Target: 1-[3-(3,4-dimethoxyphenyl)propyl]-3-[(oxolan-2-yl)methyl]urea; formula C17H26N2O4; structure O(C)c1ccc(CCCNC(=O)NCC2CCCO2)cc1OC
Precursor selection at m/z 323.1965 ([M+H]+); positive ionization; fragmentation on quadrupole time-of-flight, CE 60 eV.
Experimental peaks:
strong (over 30%) at m/z 84.0820 [C5H10N+] 85.0660 [C5H9O+] 102.0922 [C5H12NO+] 151.0762 [C9H11O2+].
medium (5 to 30%) at m/z 91.0552 [C7H7+] 107.0501 [C7H7O+] 108.0575 [C7H8O+] 115.0552 [C9H7+] 135.0453 [C8H7O2+] 136.0529 [C8H8O2+] 147.0816 [C10H11O+] 149.0604 [C9H9O2+].
CCS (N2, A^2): 172.4
